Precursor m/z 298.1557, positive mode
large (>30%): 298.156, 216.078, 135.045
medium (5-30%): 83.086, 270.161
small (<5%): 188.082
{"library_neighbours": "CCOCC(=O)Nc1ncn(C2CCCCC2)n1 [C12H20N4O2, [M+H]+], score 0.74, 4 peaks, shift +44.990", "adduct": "[M+H]+", "formula": "C17H19N3O2", "precursor_ion": "C17H20N3O2+", "fragments": "270.161 C16H20N3O+; 216.078 C11H10N3O2+; 83.086 C6H11+", "neutral_losses": "CO (carbon monoxide) to 270.161", "smiles": "COc1ccc(-c2nc(C#N)c(NC3CCCCC3)o2)cc1", "instrument": "Bruker timsTOF Pro 2", "collision_energy": "20 eV", "ccs": "178.2"}
